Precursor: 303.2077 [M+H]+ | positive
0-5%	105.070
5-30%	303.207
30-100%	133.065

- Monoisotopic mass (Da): 302.1994
- what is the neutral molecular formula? C18H26N2O2
- Formula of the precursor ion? C18H27N2O2+
- What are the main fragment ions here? 133.065 C9H9O+
- SMILES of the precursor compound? Cc1ccc(C(=O)N2CCN(C3CCOCC3)CC2)c(C)c1
- MS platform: Bruker timsTOF Pro 2
- Which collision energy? 20 eV
- CCS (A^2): 180.5
